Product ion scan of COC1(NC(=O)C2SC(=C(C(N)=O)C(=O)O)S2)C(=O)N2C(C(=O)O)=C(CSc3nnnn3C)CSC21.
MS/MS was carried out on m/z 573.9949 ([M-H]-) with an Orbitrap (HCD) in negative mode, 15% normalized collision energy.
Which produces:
Ion at 115.008, int. 21.8 "C2H3N4S-"
Ion at 174.940, int. 69.5
Ion at 175.947, int. 100.0 "C4H2NO3S2-"
Ion at 267.007, int. 23.3
Ion at 300.958, int. 97.5
Ion at 381.962, int. 20.6
Ion at 385.993, int. 44.9
Ion at 413.989, int. 56.2
